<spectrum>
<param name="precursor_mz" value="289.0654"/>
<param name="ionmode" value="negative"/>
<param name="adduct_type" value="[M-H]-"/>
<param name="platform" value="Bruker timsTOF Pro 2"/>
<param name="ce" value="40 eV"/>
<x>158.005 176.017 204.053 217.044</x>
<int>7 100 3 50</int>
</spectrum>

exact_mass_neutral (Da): 290.0725. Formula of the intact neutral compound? C14H14N2O3S. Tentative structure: Cc1nc(-c2cccc(C(=O)NCCC(=O)O)c2)cs1. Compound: 3-{[3-(2-methyl-1,3-thiazol-4-yl)phenyl]formamido}propanoic acid.
